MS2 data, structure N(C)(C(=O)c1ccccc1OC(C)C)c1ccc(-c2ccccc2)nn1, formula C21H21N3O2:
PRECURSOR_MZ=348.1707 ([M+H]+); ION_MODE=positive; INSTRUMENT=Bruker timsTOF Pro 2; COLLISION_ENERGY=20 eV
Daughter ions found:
121.0289 18 C7H5O2+
145.0652 9 C10H9O+
163.0759 100 C10H11O2+
176.1075 19 C11H14NO+
186.1032 23 C11H12N3+
228.1494 3 C14H18N3+
275.0824 3 C17H11N2O2+
306.1244 3 C18H16N3O2+
348.1713 40 C21H22N3O2+
Collision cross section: 186.2
